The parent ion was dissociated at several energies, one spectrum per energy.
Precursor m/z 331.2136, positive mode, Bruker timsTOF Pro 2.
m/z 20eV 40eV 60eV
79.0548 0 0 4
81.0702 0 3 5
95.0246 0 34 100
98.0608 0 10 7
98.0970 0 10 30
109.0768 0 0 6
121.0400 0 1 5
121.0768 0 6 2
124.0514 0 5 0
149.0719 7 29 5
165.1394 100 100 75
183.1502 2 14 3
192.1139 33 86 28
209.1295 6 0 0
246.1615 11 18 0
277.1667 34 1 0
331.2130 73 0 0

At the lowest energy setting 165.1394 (C10H17N2+) is the base peak; at the highest, 95.0246 (C4H3N2O+) is.
1. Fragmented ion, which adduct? [M+H]+
2. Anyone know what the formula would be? C18H26N4O2
3. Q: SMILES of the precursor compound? O=C1CCCN1CC1CCCCN1C(=O)c1ccnn1C1CCC1
